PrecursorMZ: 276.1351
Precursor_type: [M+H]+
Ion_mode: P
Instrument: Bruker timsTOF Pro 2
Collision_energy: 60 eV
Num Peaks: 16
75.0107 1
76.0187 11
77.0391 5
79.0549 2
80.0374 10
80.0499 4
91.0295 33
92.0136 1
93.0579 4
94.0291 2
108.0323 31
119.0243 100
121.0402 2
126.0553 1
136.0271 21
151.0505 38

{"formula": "C14H17N3O3", "fragments": "151.0505 C7H7N2O2+; 119.0243 C6H3N2O+; 91.0295 C5H3N2+", "smiles": "C#CC1(O)CCN(C(=O)Nc2ccnc(OC)c2)CC1"}
